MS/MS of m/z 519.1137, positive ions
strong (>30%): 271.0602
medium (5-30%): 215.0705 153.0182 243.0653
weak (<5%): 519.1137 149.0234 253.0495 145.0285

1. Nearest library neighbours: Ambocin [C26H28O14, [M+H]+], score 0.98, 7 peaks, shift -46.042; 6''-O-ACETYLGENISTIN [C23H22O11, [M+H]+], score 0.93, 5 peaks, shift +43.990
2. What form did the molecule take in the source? [M+H]+
3. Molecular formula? C24H22O13
4. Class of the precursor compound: Phenylpropanoids and polyketides > Isoflavonoids > Isoflavonoid O-glycosides
5. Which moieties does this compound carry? carboxylic acid; ester; phenol; alcohol; glycoside; benzene ring
6. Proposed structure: c1c(OC2OC(COC(=O)CC(=O)O)C(O)C(O)C2O)cc(O)c2c(=O)c(-c3ccc(O)cc3)coc12
7. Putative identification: Malonylgenistin
8. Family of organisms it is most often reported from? Fabaceae
9. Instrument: Orbitrap ID-X
10. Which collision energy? stepped or merged NCE 20/30/60
